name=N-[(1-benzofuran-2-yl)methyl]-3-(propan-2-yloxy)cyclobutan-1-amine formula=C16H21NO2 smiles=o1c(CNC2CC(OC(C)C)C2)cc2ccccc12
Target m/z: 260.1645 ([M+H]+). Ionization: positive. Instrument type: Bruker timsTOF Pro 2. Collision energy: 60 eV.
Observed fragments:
131.050 1.00 (C9H7O+); 105.034 0.09; 103.055 0.40 (C8H7+); 102.047 0.09 (C8H6+); 77.039 0.78 (C6H5+)
